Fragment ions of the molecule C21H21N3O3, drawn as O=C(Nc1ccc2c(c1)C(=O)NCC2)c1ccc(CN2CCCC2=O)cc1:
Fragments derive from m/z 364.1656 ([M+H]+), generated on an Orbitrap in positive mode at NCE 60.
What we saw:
(70.0651,0.02) (89.0386,0.05) (90.0464,0.18) (91.0542,0.15) (98.0601,0.02) (109.0648,0.10) (118.0413,0.44) (119.0491,1.00) (140.1069,0.03) (159.0553,0.03) (174.0916,0.04) (193.0888,0.03) (202.0864,0.12) (207.1044,0.03) (208.1123,0.08) (218.0968,0.04) (234.0916,0.03) (236.1072,0.10) (251.1181,0.06) (261.1024,0.03)
